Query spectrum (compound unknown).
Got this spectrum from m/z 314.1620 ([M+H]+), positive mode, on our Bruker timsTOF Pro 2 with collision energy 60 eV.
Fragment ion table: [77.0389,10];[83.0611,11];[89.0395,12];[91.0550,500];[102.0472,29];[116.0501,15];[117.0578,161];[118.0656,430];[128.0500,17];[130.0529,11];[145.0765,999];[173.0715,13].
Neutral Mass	313.1539
Precursor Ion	C16H20N5O2+
Fragments	145.0765 C9H9N2+
Formula	C16H19N5O2
Rdbe	10
Groups	amide, benzene ring, pyrazole
Name	N-[2-(5-methyl-1,2,4-oxadiazol-3-yl)propan-2-yl]-2-(1-methyl-1H-indazol-3-yl)acetamide
Smiles	Cc1nc(C(C)(C)NC(=O)Cc2nn(C)c3ccccc23)no1
